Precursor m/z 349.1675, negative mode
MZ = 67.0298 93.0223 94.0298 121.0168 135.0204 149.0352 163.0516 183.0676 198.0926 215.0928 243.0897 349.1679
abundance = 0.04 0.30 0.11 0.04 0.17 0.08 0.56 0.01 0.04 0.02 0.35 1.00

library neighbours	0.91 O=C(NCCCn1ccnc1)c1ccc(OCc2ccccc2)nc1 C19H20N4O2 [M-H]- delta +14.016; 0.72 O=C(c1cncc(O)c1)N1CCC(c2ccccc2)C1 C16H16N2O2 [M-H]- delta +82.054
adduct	[M-H]-
candidate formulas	C20H22N4O2 (+1.4 ppm), C12H23F5N4O2 (+1.9 ppm), C14H24F2N4O4 (-5.1 ppm), C19H26O6 (+5.2 ppm); 47 CHNOPSFCl formulas within 10 ppm
formula	C20H22N4O2
smiles	CC(Oc1ccc(C(=O)NCCCn2cccn2)cn1)c1ccccc1
instrument	Bruker timsTOF Pro 2
collision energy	stepped 20/40/60 eV
ccs	198.5
